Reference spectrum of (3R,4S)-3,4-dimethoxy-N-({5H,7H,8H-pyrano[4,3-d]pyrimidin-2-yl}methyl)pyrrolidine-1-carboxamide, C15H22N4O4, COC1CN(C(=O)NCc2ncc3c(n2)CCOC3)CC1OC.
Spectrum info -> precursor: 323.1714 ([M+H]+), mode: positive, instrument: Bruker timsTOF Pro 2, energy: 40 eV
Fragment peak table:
> 30 % at m/z 122.0607 162.0670 192.0774.
5–30 % at m/z 100.0399 100.0764 119.0611 132.1028.
≤ 5 % at m/z 68.0501.
